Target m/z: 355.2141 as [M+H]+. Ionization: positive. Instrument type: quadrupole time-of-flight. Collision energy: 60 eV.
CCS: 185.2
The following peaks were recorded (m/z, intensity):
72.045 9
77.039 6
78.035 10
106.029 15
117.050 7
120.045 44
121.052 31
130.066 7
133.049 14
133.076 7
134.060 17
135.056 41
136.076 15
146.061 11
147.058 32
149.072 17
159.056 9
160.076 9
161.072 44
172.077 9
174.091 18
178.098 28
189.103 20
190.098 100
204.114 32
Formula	C20H26N4O2
Smiles	COc1ccccc1N1CCC(CNc2ccc(C(=O)N(C)C)cn2)C1
Name	6-({[1-(2-methoxyphenyl)pyrrolidin-3-yl]methyl}amino)-N,N-dimethylpyridine-3-carboxamide
